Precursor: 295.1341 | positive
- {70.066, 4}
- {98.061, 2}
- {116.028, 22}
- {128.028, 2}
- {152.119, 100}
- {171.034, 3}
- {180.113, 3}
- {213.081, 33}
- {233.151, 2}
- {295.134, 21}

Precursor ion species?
[M+H]+
Chemical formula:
C12H18N6OS
Major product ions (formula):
213.081 C8H13N4OS+; 180.113 C9H14N3O+; 152.119 C8H14N3+; 116.028 C3H6N3S+; 70.066 C4H8N+
SMILES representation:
Cc1cnn(CC(C)NCC(=O)Nc2nnc(C)s2)c1
Instrument:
Bruker timsTOF Pro 2
Energy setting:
20 eV
CCS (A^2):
172.0
